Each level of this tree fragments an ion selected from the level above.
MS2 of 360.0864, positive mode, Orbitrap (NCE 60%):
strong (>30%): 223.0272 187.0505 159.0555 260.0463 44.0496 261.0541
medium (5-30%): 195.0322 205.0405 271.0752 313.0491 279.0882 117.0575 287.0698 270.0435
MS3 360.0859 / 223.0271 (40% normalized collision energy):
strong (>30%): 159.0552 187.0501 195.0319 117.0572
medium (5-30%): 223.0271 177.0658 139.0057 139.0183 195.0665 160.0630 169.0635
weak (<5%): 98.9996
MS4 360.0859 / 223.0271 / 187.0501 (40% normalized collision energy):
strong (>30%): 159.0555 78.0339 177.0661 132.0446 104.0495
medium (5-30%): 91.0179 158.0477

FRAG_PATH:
C16H15ClN5O3+, minus C6H7N3O gives C10H8ClN2O2+, minus ClH gives C10H7N2O2+
Note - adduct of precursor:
[M+H]+
Formula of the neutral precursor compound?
C16H14ClN5O3
In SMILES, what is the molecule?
NC(=O)c1ccc(NC(=O)c2ccc(Cl)c(N3CCNC3=O)c2)cn1
